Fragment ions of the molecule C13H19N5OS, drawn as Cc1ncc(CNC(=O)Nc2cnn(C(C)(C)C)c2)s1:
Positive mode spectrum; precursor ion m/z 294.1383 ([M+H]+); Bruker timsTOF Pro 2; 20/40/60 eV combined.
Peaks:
70.996 5
88.022 4
100.022 49 <C4H6NS+>
110.035 16 <C4H4N3O+>
112.022 28 <C5H6NS+>
113.030 23 <C5H7NS+>
129.049 2 <C5H9N2S+>
139.062 4 <C5H7N4O+>
155.028 73 <C6H7N2OS+>
238.077 100 <C9H12N5OS+>
294.139 13 <C13H20N5OS+>
Ion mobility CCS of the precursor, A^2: 179.8
